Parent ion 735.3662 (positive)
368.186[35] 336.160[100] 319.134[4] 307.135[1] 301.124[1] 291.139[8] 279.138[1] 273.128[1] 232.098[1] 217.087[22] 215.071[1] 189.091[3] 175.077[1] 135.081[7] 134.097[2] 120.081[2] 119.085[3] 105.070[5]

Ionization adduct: [2M+H]+. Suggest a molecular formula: C22H25NO4. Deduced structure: COCc1ccc(CNC(=O)C2CC23CCOc2ccc(OC)cc23)cc1. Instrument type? Bruker timsTOF Pro 2. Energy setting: 40 eV. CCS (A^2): 269.4.
